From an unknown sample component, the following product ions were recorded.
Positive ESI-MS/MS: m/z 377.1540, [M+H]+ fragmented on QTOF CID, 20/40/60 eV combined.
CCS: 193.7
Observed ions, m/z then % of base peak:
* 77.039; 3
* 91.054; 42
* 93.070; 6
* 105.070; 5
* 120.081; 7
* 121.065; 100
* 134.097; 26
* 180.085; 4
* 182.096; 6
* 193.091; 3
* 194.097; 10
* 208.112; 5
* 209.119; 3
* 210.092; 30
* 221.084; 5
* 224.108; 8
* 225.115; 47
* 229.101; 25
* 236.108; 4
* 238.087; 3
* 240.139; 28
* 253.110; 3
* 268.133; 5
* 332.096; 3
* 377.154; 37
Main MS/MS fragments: 240.139 C16H18NO+; 224.108 C15H14NO+; 134.097 C9H12N+; 121.065 C8H9O+; 91.054 C7H7+
Which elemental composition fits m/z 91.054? C7H7+
What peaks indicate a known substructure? 91.054 = benzyl/tropylium
Empirical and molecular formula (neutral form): C19H24N2O4S
Identify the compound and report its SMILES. COc1ccccc1CC(=O)Nc1cc(S(=O)(=O)N(C)C)cc(C)c1C
